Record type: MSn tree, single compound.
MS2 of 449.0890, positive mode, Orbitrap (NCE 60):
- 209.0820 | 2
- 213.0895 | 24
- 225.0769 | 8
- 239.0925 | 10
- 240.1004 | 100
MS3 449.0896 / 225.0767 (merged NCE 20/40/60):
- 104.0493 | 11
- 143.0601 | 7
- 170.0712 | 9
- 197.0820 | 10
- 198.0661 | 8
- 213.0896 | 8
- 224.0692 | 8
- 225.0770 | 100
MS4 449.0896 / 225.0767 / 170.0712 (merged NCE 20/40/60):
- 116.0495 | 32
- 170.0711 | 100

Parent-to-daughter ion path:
C20H16F3N4O3S+, minus C8H7F3O2S gives C12H9N4O+, minus C2HNO gives C10H8N3+
- In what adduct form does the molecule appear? [M+H]+
- State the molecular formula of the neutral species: C20H15F3N4O3S
- Top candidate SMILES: c1ccc(C(F)(F)F)cc1S(=O)(=O)Nc1ccc(-c2cn3nc(OC)ccc3n2)cc1
